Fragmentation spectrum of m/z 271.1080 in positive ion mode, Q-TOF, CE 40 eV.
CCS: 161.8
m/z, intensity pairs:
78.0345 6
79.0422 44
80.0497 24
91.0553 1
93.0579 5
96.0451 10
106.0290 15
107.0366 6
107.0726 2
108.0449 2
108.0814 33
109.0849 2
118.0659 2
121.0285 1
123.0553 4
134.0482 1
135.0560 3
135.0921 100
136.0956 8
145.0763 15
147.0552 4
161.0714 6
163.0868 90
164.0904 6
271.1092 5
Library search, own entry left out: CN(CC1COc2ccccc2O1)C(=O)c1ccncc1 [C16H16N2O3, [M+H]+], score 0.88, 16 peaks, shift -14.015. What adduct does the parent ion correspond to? [M+H]+. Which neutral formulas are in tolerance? C15H14N2O3 (+1.0 ppm), C10H17F3N2OS (-2.4 ppm), C11H18F3O2P (+4.0 ppm), C9H15N6O2P (+4.9 ppm); 29 CHNOPSFCl formulas within 10 ppm. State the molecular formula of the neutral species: C15H14N2O3. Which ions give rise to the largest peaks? 163.0868 C9H11N2O+, 135.0921 C8H11N2+, 79.0422 C5H5N+. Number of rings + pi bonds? 10. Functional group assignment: amide, benzene ring, pyridine. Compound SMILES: O=C(NCC1COc2ccccc2O1)c1ccncc1.
